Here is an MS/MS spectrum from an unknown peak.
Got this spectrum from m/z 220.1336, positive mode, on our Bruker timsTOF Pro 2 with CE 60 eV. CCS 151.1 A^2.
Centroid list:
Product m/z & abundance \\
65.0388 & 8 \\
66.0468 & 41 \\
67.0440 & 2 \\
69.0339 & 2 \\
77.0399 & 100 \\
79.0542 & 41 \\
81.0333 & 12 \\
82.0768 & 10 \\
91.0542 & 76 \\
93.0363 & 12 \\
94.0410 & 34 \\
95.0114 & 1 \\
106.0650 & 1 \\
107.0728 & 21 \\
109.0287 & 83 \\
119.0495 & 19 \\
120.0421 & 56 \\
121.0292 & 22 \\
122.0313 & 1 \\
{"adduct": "[M+H-CH3OH]+", "formula": "C14H21NO3", "smiles": "COCC(NC(=O)c1occc1C(C)C)C1CC1", "name": "N-(1-cyclopropyl-2-methoxyethyl)-3-(propan-2-yl)furan-2-carboxamide"}
